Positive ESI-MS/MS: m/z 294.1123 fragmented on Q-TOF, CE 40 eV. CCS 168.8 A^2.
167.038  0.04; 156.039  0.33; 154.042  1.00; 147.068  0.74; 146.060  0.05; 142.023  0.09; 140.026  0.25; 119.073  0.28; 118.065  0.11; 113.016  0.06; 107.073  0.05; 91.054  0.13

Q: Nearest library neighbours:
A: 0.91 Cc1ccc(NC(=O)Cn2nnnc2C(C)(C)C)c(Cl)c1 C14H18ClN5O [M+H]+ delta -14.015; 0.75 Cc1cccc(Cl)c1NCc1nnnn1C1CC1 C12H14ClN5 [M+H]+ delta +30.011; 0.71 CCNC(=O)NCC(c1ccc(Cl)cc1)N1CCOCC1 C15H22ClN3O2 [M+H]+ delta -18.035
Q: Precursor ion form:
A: [M+H]+
Q: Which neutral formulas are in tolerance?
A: C13H16ClN5O (+2.3 ppm), C15H16FNO4 (-4.5 ppm), C11H20NO6P (+7.5 ppm); 34 CHNOPSFCl formulas within 10 ppm
Q: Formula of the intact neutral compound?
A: C13H16ClN5O
Q: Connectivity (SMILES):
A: Cc1ccc(NC(=O)Cn2nnnc2C(C)C)c(Cl)c1
